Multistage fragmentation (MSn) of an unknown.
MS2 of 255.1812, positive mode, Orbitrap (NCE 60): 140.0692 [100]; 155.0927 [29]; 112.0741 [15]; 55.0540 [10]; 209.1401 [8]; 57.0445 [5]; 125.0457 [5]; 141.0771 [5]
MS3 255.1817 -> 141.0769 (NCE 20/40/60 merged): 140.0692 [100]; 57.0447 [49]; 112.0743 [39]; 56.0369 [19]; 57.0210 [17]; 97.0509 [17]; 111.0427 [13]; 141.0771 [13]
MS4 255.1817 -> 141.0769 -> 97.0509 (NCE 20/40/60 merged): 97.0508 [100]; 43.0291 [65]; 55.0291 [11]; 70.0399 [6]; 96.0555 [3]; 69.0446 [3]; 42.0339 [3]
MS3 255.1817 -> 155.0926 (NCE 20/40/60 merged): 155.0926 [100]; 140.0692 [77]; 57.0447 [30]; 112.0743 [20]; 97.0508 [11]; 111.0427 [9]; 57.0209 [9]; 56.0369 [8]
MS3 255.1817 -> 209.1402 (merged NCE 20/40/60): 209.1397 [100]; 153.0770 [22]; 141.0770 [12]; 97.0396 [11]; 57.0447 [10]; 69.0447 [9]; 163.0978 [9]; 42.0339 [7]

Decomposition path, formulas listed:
C12H23N4O2+ -(C7H14O)-> C5H9N4O+ -(C2H4O)-> C3H5N4+
C12H23N4O2+ -(C6H12O)-> C6H11N4O+
C12H23N4O2+ -(C2H6O)-> C10H17N4O+
Question: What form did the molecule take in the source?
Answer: [M+H]+
Question: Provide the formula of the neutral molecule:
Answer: C12H22N4O2
Question: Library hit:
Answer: Interferon receptor agonist
Question: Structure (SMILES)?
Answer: CCCCC(CO)Nc1nc(NC)ncc1OC
